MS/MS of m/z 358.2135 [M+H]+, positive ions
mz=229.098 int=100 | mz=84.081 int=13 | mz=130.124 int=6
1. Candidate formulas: C17H34ClF2NS (-1.8 ppm), C20H27N3O3 (+2.7 ppm), C13H24FN9O2 (+7.1 ppm); 41 CHNOPSFCl formulas within 10 ppm
2. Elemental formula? C20H27N3O3
3. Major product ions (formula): 229.098 C13H13N2O2+; 130.124 C7H16NO+; 84.081 C5H10N+
4. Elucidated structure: C(C)OC1CCN(C(=O)c2nn(-c3cccc(C(C)C)c3)cc2O)CC1
5. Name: 3-(4-ethoxypiperidine-1-carbonyl)-1-[3-(propan-2-yl)phenyl]-1H-pyrazol-4-ol
6. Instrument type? Bruker timsTOF Pro 2
7. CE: 40 eV
8. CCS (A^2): 195.6
